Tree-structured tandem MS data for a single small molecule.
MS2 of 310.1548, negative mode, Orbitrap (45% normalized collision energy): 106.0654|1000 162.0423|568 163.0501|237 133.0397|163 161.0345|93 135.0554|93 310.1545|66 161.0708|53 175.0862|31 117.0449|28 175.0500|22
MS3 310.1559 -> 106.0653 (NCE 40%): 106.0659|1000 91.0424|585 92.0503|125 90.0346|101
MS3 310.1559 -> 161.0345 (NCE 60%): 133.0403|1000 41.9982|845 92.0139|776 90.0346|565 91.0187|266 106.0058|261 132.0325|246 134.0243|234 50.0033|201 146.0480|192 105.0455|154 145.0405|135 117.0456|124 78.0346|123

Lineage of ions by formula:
C18H20N3O2- -(C11H12N2O2)-> C7H8N-
C18H20N3O2- -(C10H15N)-> C8H5N2O2-
Ionized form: [M-H]-
From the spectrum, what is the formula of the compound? C18H21N3O2
Identify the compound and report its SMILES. c1cc(NCCCN(C)c2ccccc2)c2c(c1)OCC(=O)N2
